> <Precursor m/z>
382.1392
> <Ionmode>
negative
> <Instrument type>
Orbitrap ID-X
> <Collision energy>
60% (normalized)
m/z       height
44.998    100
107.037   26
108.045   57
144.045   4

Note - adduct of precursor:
[M+HCOO]-
Formulas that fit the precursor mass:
C12H24FN5OS2 (+1.1 ppm), C13H24ClN3O5 (+1.6 ppm), C19H19N3O3 (-4.9 ppm); 25 CHNOPSFCl formulas within 5 ppm
Which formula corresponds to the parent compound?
C19H19N3O3
What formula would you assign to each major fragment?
144.045 C9H6NO-, 108.045 C6H6NO-, 107.037 C6H5NO-
Output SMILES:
CCOc1ccccc1NC(=O)NCc1ccc(-c2ccco2)nc1
